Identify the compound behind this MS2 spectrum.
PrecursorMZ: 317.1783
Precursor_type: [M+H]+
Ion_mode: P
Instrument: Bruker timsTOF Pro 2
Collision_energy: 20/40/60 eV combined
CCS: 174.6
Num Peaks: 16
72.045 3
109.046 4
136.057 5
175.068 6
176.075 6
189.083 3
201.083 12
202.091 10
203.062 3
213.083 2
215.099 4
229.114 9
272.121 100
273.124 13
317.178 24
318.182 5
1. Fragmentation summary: 272.121 C15H15FN3O+, 229.114 C14H14FN2+, 215.099 C13H12FN2+, 202.091 C12H11FN2+, 201.083 C12H10FN2+, 176.075 C10H9FN2+, 175.068 C10H8FN2+, 109.046 C7H6F+
2. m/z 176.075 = C10H9FN2+
3. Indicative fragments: 109.046 = fluorobenzyl
4. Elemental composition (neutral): C17H21FN4O
5. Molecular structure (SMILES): CN(C)C(=O)N1CCCCC1c1nc(-c2cccc(F)c2)c[nH]1
6. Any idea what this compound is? 2-[4-(3-fluorophenyl)-1H-imidazol-2-yl]-N,N-dimethylpiperidine-1-carboxamide
